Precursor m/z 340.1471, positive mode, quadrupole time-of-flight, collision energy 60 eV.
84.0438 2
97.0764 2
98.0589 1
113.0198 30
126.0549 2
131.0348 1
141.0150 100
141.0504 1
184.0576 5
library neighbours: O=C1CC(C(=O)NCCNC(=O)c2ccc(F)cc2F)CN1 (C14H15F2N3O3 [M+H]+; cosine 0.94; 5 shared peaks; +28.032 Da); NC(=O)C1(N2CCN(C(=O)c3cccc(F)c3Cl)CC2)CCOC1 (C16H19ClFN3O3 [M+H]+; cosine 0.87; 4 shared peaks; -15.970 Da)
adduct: [M+H]+
candidate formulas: C11H25N5O3S2 (-0.2 ppm), C16H19F2N3O3 (+1.1 ppm), C13H23ClF5NO (+2.9 ppm); 50 CHNOPSFCl formulas within 10 ppm
formula: C16H19F2N3O3
name: N-{2-[(1-ethyl-5-oxopyrrolidin-3-yl)formamido]ethyl}-2,4-difluorobenzamide
smiles: O=C(NCCNC(=O)C1CC(=O)N(CC)C1)c1ccc(F)cc1F
